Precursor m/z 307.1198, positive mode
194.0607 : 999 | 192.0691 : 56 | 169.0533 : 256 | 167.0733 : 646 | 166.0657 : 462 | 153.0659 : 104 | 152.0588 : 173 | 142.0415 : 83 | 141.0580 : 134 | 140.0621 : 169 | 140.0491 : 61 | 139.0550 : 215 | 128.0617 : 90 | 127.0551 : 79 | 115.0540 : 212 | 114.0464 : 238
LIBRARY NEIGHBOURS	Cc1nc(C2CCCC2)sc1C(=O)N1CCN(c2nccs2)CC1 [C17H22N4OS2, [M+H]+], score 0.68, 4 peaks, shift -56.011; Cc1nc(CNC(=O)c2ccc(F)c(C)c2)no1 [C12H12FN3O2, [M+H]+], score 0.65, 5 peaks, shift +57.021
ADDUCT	[M+H]+
FORMULA	C17H14N4O2
SMILES	COc1ccc2ccccc2c1-c1cc(Cn2cncn2)on1
INSTRUMENT	Bruker timsTOF Pro 2
COLLISION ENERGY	60 eV
CCS	181.5
